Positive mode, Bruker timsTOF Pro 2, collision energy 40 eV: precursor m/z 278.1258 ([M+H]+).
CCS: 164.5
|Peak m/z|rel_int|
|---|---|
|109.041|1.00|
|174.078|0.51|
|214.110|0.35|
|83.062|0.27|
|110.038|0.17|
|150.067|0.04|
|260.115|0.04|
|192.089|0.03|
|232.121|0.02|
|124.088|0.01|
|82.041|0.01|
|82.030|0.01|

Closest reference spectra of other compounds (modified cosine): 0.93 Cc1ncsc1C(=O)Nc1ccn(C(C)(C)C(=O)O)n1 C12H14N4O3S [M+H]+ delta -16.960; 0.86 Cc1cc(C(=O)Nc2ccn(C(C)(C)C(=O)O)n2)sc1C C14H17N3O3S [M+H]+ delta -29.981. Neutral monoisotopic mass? 277.1175. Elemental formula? C12H15N5O3. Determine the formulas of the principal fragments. 214.110 C11H12N5+; 174.078 C8H8N5+; 109.041 C5H5N2O+. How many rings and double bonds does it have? 8. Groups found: carboxylic acid; amide; pyrazole. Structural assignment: Cn1cc(C(=O)Nc2ccn(C(C)(C)C(=O)O)n2)cn1. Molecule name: 2-methyl-2-[3-(1-methyl-1H-pyrazole-4-amido)-1H-pyrazol-1-yl]propanoic acid.
